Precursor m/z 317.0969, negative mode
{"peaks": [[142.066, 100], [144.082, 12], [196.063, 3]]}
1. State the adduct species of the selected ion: [M-H]-
2. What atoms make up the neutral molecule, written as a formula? C16H18N2O3S
3. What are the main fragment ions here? 144.082 C10H10N-, 142.066 C10H8N-
4. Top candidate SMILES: CSCCC(NC(=O)c1cc(C)nc2ccccc12)C(=O)O
5. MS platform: Bruker timsTOF Pro 2
6. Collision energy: 60 eV
7. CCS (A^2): 182.0
